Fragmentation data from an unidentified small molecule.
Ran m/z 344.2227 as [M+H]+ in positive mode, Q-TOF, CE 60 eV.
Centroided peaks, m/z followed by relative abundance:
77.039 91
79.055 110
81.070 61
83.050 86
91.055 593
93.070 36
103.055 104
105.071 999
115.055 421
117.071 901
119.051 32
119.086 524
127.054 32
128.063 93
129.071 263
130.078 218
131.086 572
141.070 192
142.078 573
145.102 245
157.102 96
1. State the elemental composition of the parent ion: C21H30NO3+
2. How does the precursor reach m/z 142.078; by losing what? C10H20NO3
3. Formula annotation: C21H29NO3
4. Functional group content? amide; benzene ring; morpholine
5. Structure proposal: Cc1ccccc1C1(C(=O)N2CCOC(C3CCC3)C2)CCOCC1
